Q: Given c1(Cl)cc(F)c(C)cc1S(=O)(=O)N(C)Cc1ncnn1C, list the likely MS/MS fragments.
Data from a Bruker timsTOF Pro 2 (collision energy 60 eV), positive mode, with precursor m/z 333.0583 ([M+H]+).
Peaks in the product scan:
         m/z            I        label
--------------------------------------
     69.0449         0.06
     83.0290         0.08
     84.0553         0.06      C3H6N3+
     95.0294         0.10       C6H4F+
     96.0558         0.68      C4H6N3+
    107.0294         0.44       C7H4F+
    108.0369         0.24       C7H5F+
    116.9902         0.13
    123.0005         0.02
    131.0061         0.11     C6H5ClF+
    143.0064         1.00     C7H5ClF+
    159.0014         0.12
    171.0129         0.05
CCS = 168.5
